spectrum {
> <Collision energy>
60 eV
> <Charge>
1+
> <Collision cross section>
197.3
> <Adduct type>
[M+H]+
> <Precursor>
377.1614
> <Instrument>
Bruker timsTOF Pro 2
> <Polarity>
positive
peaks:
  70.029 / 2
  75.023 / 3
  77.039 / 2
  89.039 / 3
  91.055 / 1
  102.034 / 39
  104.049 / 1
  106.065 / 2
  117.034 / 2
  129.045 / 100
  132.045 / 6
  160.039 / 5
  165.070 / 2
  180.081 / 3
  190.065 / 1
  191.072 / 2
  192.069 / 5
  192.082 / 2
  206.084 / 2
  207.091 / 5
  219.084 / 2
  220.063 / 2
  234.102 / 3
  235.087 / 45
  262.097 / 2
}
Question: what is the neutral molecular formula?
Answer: C21H20N4O3
Question: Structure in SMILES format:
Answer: Cc1ccc(NC(=O)c2cnc3ccccc3n2)cc1C(=O)N1CCOCC1
